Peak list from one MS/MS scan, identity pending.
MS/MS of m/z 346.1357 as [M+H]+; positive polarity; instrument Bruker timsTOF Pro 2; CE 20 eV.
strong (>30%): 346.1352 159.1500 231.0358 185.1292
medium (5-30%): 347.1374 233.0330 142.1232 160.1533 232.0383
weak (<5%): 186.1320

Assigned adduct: [M+H]+. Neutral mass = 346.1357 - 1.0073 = 345.1284 Da.
67 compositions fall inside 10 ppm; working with C15H24ClN3O2S (+1.9 ppm; RDBE 5).
Observed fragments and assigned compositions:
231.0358 C9H12ClN2OS+, loss of C6H13NO
185.1292 C9H17N2O2+, loss of C6H8ClNS
159.1500 C8H19N2O+, loss of C7H6ClNOS
142.1232 C8H16NO+, loss of C7H9ClN2OS
Identified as CC1CN(CCNC(=O)NCCc2ccc(Cl)s2)CC(C)O1 (molecular formula C15H24ClN3O2S).
